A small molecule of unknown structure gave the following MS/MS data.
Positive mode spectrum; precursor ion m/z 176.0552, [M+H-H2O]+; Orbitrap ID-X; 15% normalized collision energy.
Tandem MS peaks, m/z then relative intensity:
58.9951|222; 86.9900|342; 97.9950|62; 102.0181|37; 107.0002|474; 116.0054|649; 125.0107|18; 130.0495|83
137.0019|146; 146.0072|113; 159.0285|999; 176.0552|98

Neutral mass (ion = [M+H-H2O]+): 176.0552 + 17.0033 = 193.0585 Da.
Elemental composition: C5H12BNO4S, +2.5 ppm, RDBE 1.
Taking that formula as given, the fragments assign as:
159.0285 C5H8BO3S+, loss of ammonia (H3N)
130.0495 C4H9BNOS+, loss of formic acid (or H2O + CO) (CH2O2)
86.9900 C3H3OS+, loss of C2H8BNO2
58.9951 C2H3S+, loss of C3H8BNO3
Here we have S-(2-boronoethyl)-L-cysteine, C5H12BNO4S, whose SMILES is NC(CSCCB(O)O)C(=O)O.
Assigned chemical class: Organic acids and derivatives > Carboxylic acids and derivatives > Amino acids, peptides, and analogues
